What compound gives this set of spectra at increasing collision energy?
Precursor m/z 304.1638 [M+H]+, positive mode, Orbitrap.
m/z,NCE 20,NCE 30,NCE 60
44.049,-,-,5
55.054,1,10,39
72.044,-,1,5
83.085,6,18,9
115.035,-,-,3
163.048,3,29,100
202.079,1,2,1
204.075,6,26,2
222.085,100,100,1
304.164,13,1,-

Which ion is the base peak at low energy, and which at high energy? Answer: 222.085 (C8H11F3N3O+) and 163.048 (C6H6F3N2+), respectively.
Top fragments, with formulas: 222.085 C8H11F3N3O+, 204.075 C8H9F3N3+, 163.048 C6H6F3N2+, 83.085 C6H11+, 55.054 C4H7+. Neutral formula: C14H20F3N3O. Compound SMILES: n1(CC(=O)N(C)C2CCCCC2)nc(C(F)(F)F)cc1C.
